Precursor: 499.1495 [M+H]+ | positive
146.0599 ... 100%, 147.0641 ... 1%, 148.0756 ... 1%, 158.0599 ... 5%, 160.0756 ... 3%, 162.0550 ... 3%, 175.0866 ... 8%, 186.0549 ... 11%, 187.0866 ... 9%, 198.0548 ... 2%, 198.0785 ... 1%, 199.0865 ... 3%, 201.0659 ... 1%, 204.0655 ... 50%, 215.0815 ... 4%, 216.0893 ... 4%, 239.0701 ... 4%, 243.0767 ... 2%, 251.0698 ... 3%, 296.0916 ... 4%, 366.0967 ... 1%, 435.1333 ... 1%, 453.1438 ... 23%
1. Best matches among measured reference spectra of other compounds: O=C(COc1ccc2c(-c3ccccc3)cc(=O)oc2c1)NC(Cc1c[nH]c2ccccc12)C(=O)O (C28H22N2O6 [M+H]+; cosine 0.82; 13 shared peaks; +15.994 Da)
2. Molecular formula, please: C28H22N2O7
3. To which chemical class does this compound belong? Phenylpropanoids and polyketides > Neoflavonoids > Neoflavones
4. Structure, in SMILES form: O=C(COc1ccc2c(-c3ccccc3)cc(=O)oc2c1)NC(Cc1c[nH]c2ccc(O)cc12)C(=O)O
5. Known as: EiM07-29406
6. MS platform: Orbitrap ID-X
7. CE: NCE 30
